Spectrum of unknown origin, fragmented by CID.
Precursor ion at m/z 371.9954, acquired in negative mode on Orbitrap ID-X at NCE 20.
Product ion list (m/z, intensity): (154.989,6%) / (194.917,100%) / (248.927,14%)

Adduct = [M+Cl]-
Neutral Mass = 337.0272
Formula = C16H13Cl2NO3
Rdbe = 10
Groups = ester, amide, benzene ring, aryl chloride
Smiles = Cc1ccc(Cl)cc1NC(=O)COC(=O)c1cccc(Cl)c1
